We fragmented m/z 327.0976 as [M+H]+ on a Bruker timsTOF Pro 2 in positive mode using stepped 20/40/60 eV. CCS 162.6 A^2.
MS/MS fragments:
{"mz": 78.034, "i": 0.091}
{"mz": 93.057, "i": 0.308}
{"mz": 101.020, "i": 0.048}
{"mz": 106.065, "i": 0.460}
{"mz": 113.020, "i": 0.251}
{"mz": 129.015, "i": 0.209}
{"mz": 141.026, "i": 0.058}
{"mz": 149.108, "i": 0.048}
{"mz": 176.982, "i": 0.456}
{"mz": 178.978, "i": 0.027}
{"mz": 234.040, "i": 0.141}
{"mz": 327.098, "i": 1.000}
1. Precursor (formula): C15H17F2N2O2S+
2. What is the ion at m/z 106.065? C7H8N+
3. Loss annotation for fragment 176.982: C9H14N2
4. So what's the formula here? C15H16F2N2O2S
5. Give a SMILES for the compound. CCN(CCc1ccccn1)S(=O)(=O)c1c(F)cccc1F
